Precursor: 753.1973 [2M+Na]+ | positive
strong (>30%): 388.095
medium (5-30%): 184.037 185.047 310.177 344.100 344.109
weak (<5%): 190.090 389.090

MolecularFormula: C16H19N3O5S. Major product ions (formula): 184.037 C9H7NNaO2+. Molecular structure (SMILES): COCn1nc(C)c(S(=O)(=O)N2CCc3cccc(C(=O)O)c32)c1C. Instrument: Bruker timsTOF Pro 2. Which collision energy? 40 eV. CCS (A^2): 263.6.
